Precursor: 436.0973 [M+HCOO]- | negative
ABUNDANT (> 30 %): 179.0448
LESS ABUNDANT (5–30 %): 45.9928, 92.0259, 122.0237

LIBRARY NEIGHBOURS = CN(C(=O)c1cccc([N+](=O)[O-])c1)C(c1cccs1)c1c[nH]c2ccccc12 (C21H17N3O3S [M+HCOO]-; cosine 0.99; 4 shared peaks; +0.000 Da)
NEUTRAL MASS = 391.0991
FORMULA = C21H17N3O3S
RDBE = 15
GROUPS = amide; nitro; benzene ring; indole; thiophene
SMILES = CN(C(=O)c1ccccc1[N+](=O)[O-])C(c1cccs1)c1c[nH]c2ccccc12
INSTRUMENT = Orbitrap ID-X
COLLISION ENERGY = NCE 15/20/60 merged
